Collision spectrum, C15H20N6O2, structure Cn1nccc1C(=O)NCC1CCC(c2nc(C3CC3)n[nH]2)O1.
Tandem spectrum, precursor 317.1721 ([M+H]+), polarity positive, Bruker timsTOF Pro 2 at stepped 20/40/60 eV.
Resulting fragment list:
strong (>30%): 109.0406 317.1731
medium (5-30%): 162.1035 174.1035 192.1141 299.1625
weak (<5%): 92.0508 136.0880 138.0673 148.0877 235.1196
